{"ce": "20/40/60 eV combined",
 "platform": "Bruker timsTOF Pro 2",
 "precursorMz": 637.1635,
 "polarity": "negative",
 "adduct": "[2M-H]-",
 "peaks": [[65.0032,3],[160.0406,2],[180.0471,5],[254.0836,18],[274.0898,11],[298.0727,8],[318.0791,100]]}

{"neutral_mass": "319.0856", "formula": "C16H14FNO5", "fragments": "180.0471 C9H7FNO2-", "groups": "carboxylic acid; amide; benzene ring; pyrrolidine; furan", "smiles": "C(=O)(O)C1(F)CCN(C(=O)c2ccc(Oc3ccccc3)o2)C1", "name": "3-fluoro-1-(5-phenoxyfuran-2-carbonyl)pyrrolidine-3-carboxylic acid"}
